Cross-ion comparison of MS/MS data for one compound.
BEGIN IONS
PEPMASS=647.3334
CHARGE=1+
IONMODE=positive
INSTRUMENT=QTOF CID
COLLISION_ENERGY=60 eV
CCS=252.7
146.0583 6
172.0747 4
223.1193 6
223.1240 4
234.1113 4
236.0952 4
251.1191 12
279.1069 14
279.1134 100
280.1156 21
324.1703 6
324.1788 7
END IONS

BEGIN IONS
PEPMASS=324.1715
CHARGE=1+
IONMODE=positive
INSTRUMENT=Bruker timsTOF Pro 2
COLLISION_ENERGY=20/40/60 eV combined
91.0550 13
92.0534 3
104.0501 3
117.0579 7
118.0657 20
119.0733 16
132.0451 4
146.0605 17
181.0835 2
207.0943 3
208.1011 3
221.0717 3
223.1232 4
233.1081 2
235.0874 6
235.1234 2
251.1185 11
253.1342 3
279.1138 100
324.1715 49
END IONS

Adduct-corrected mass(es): 323.1631 from 647.3334 as [2M+H]+, 323.1642 from 324.1715 as [M+H]+.
formula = C19H21N3O2
fragments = from the [2M+H]+ precursor, 324.1703 C19H22N3O2+, 279.1134 C17H15N2O2+, 251.1191 C16H15N2O+, 223.1240 C15H15N2+, 146.0583 C9H8NO+
smiles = c1cc(C)c(NC(=O)c2ccnc(C3CC3)c2)cc1C(=O)NCC
